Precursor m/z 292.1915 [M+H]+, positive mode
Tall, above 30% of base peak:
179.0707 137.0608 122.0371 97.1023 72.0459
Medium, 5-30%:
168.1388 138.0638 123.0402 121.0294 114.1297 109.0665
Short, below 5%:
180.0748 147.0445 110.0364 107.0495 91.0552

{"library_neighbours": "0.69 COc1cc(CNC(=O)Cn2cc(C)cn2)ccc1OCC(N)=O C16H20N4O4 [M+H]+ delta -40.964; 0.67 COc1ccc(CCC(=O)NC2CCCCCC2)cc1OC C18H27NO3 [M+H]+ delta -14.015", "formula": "C17H25NO3", "fragments": "179.0707 C10H11O3+, 137.0608 C8H9O2+, 122.0371 C7H6O2+, 121.0294 C7H5O2+, 114.1297 C7H16N+, 109.0665 C7H9O+, 97.1023 C7H13+, 72.0459 C3H6NO+", "rdbe": "6", "name": "3-(2-methoxyphenoxy)-N-(2-methylcyclohexyl)propanamide", "smiles": "O=C(CCOc1ccccc1OC)NC1CCCCC1C", "instrument": "Bruker timsTOF Pro 2", "collision_energy": "40 eV", "ccs": "172.8"}
